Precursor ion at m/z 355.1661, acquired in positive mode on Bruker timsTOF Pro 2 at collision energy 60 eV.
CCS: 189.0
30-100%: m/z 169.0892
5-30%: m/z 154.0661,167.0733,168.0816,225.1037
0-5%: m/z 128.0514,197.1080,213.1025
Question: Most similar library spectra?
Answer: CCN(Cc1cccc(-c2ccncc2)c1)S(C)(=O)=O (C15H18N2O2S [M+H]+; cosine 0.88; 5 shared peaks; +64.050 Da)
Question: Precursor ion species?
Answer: [M+H]+
Question: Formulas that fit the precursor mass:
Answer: C20H22N2O4 (+2.4 ppm), C12H24ClF5N4 (-6.0 ppm), C9H23F4N6O2P (+9.0 ppm); 63 CHNOPSFCl formulas within 10 ppm
Question: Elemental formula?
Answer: C20H22N2O4
Question: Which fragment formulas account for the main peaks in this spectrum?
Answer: 225.1037 C14H13N2O+, 169.0892 C12H11N+, 168.0816 C12H10N+, 167.0733 C12H9N+, 154.0661 C11H8N+
Question: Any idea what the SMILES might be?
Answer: O=C(NCC1(C(=O)O)CCOCC1)c1cc(C2CC2)nc2ccccc12
